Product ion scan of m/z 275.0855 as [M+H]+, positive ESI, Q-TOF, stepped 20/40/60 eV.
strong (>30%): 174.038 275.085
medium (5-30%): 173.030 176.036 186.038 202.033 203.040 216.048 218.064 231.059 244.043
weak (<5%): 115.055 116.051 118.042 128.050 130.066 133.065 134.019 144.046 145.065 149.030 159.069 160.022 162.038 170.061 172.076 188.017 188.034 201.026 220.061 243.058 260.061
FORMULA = C14H14N2O2S
GROUPS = amide; methoxy; benzene ring; thiazole
SMILES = O(C)c1ccc(C=Cc2ncc(C(=O)NC)s2)cc1
